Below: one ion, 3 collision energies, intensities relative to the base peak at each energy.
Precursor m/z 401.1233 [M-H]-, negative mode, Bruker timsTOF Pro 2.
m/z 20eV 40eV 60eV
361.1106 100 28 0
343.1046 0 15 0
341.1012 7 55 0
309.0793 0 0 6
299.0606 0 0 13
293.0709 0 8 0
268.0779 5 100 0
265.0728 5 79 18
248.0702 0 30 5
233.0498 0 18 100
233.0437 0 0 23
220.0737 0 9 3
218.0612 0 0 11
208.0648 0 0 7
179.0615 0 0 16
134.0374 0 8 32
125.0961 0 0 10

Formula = C20H17F3N4O2
Name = N-[3-(difluoromethyl)-5-methyl-1H-pyrazol-4-yl]-3-(2-fluorobenzamido)-4-methylbenzamide
Smiles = Cc1ccc(C(=O)Nc2c(C(F)F)n[nH]c2C)cc1NC(=O)c1ccccc1F
